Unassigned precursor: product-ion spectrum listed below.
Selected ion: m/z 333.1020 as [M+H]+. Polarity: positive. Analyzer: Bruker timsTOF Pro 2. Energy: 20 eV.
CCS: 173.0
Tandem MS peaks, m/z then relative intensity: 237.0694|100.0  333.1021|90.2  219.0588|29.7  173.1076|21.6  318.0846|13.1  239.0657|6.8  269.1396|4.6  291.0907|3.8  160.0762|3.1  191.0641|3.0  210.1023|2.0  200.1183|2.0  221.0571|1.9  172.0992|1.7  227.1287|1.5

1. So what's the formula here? C15H16N4O3S
2. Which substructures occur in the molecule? benzene ring; imidazole
3. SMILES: Cc1nc(CS(=O)(=O)c2nccn2-c2ccc(C)c(C)c2)no1
